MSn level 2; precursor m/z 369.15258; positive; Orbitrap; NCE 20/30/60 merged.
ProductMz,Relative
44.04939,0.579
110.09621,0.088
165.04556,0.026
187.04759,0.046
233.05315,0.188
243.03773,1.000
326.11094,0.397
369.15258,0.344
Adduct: [M+H]+
Candidate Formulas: C14H26ClFN4O2S (+1.1 ppm), C17H19F3N4O2 (-1.9 ppm), C12H25N4O7P (-2.1 ppm), C19H22F2O5 (+4.8 ppm); 49 CHNOPSFCl formulas within 5 ppm
Formula: C17H19F3N4O2
Precursor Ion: C17H20F3N4O2+
Smiles: C1C=C(CNC(=O)c2ccc3c(c2)[nH]c(=O)n3CC(F)(F)F)CCN1C
